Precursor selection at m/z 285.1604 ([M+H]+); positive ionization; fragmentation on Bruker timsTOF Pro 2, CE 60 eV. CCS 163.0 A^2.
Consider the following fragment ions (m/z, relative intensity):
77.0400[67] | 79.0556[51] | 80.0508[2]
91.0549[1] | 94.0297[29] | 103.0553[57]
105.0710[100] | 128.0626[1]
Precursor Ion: C17H21N2O2+
Formula: C17H20N2O2
Rdbe: 9
Smiles: C(=O)(c1ccc[nH]1)N(CCc1ccccc1)C1CCOC1
Name: N-(oxolan-3-yl)-N-(2-phenylethyl)-1H-pyrrole-2-carboxamide
